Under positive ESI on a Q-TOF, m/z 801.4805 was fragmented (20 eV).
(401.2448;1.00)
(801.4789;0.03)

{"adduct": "[2M+H]+", "formula": "C23H32N2O4"}
